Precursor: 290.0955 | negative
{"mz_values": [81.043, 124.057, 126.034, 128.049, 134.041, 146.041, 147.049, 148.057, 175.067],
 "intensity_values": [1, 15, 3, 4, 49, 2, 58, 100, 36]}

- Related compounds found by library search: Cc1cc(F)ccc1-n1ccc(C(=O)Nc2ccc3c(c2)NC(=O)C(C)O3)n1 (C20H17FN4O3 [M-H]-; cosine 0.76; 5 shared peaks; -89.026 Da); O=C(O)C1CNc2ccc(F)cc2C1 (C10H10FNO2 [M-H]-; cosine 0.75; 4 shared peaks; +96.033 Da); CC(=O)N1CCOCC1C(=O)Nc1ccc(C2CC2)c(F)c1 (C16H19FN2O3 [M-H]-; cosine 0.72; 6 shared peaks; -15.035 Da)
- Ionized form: [M-H]-
- Which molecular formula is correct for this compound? C14H14FN3O3
- What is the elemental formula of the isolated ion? C14H13FN3O3-
- Identify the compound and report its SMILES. Cc1cc(F)ccc1-n1ccc(C(=O)N(C)CC(=O)O)n1
- MS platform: Bruker timsTOF Pro 2
- Collision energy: 40 eV
- Collision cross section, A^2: 171.9
